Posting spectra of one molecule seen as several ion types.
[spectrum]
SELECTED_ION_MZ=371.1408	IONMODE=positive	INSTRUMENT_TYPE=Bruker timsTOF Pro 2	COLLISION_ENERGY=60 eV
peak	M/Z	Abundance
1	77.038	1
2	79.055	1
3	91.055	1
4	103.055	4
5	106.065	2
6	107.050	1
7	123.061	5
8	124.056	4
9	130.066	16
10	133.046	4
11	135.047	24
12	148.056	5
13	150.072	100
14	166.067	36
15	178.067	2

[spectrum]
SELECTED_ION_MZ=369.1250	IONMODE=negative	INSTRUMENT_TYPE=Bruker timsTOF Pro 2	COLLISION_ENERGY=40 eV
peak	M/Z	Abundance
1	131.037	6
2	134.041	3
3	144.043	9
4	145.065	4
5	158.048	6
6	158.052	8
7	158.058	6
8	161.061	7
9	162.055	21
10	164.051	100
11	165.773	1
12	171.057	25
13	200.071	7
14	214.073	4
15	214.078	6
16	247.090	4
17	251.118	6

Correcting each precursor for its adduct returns 370.1335 from 371.1408 as [M+H]+, 370.1323 from 369.1250 as [M-H]-.
{"formula": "C20H19FN2O4", "fragments": "from the [M-H]- precursor, 251.118 C16H15N2O-; 214.073 C12H10N2O2-; 200.071 C12H10NO2-; 164.051 C9H7FNO-; 162.055 C9H8NO2-", "smiles": "O=C(CCN1C(=O)CCc2cc(F)ccc21)NCc1cccc(C(=O)O)c1"}
